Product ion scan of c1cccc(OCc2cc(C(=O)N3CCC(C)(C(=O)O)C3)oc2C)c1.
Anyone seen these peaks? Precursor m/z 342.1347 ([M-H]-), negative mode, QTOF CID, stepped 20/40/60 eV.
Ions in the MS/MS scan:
>30%: 93.0346 [C6H5O-] 342.1352 [C19H20NO5-] | 5-30%: 249.1012 [C13H15NO4-] 298.1458 [C18H20NO3-] | <5%: 204.1030 [C12H14NO2-] 248.0935 [C13H14NO4-]
Ion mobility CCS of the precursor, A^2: 186.9
